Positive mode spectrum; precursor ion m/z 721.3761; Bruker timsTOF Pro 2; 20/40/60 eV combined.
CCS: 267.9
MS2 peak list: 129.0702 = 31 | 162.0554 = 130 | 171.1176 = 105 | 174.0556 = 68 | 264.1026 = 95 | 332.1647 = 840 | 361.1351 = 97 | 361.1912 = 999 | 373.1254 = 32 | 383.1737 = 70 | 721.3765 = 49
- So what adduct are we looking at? [2M+H]+
- Formula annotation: C23H24N2O2
- Major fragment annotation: 361.1912 C23H25N2O2+, 332.1647 C22H22NO2+, 264.1026 C17H14NO2+, 174.0556 C10H8NO2+, 171.1176 C13H15+, 162.0554 C9H8NO2+, 129.0702 C10H9+
- Determine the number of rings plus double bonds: 13
- Identify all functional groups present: amide; lactam; benzene ring; pyrrolidine
- Structure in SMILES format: O=C1NCC(C(=O)N2CC(c3ccccc3)C3CCCC32)c2ccccc21
